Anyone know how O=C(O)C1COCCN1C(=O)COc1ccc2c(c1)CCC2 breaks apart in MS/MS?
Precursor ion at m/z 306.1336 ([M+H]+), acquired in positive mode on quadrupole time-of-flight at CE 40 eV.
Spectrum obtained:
# m/e	norm. int. [%]
86.060	20
91.055	36
98.061	8
115.055	31
116.072	27
117.071	100
119.086	44
127.063	11
144.066	13
147.081	60
